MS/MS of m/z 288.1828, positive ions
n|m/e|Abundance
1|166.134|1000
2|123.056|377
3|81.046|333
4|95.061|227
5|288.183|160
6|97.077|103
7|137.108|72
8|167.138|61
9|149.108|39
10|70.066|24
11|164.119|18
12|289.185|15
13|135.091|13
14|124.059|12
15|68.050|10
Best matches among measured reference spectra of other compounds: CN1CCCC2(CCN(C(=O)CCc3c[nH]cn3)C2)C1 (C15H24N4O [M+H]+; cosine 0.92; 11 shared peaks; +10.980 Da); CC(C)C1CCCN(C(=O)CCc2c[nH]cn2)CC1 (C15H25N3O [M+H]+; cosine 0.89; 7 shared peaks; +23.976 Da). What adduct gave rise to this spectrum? [M+H]+. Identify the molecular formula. C15H21N5O. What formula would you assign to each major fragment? 166.134 C9H16N3+, 149.108 C9H13N2+, 137.108 C8H13N2+, 123.056 C6H7N2O+, 97.077 C5H9N2+, 95.061 C5H7N2+, 81.046 C4H5N2+. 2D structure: Cc1cc(C2CCCN(C(=O)CCc3c[nH]cn3)C2)[nH]n1. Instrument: Bruker timsTOF Pro 2. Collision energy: stepped 20/40/60 eV. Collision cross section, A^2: 170.8.
